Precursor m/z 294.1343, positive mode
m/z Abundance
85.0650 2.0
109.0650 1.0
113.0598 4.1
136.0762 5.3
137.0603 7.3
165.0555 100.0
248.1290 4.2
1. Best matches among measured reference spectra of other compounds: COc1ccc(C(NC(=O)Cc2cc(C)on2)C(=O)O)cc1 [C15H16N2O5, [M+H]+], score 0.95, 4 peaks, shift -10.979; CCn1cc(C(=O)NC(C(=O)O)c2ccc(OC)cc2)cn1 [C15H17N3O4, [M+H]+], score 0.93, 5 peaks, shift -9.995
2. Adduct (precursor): [M+H]+
3. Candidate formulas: C15H19NO5 (+2.4 ppm), C13H21F2NO2S (+3.1 ppm), C13H24FNOS2 (-4.5 ppm); 23 CHNOPSFCl formulas within 10 ppm
4. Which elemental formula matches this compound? C15H19NO5
5. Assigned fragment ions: 248.1290 C14H18NO3+; 165.0555 C9H9O3+; 137.0603 C8H9O2+; 136.0762 C8H10NO+; 113.0598 C6H9O2+
6. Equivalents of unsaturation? 7
7. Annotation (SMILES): COc1ccc(C(NC(=O)C2CCCOC2)C(=O)O)cc1
8. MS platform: Bruker timsTOF Pro 2
9. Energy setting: 20 eV
10. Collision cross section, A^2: 168.2
